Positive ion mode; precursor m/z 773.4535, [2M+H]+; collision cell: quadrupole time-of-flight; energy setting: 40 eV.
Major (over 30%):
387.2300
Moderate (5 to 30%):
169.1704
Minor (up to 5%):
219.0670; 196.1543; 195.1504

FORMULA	C20H27FN6O
SMILES	C1CC(C2CCN(C)CC2)CN1C(=O)NCc1nc(-c2ccc(F)cc2)n[nH]1
